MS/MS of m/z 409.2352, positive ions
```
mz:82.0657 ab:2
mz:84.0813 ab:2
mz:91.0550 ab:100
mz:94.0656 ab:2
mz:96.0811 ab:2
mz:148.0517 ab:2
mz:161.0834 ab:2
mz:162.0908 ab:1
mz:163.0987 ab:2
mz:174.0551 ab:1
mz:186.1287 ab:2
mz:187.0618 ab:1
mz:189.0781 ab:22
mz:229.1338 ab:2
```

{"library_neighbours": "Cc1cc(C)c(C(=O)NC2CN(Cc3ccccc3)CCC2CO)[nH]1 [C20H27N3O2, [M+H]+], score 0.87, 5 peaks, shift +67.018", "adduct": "[M+H]+", "formula": "C22H28N6O2", "precursor_ion": "C22H29N6O2+", "fragments": "189.0781 C9H9N4O+, 91.0550 C7H7+", "name": "1-[(1-benzyl-4-hydroxypiperidin-4-yl)methyl]-3-{1,3-dimethyl-1H-pyrazolo[3,4-b]pyridin-5-yl}urea", "smiles": "Cc1nn(C)c2ncc(NC(=O)NCC3(O)CCN(Cc4ccccc4)CC3)cc12", "instrument": "Bruker timsTOF Pro 2", "collision_energy": "60 eV", "ccs": "211.8"}
